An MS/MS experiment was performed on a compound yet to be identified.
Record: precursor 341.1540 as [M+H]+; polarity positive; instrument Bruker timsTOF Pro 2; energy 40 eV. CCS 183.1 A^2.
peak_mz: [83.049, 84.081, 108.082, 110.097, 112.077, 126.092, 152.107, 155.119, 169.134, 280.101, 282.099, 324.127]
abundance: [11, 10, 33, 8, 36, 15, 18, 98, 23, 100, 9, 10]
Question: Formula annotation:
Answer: C16H24N2O4S
Question: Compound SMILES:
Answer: COc1cccc(S(=O)(=O)CCN2CCC(CC(N)=O)CC2)c1
Question: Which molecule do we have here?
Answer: 2-{1-[2-(3-methoxybenzenesulfonyl)ethyl]piperidin-4-yl}acetamide
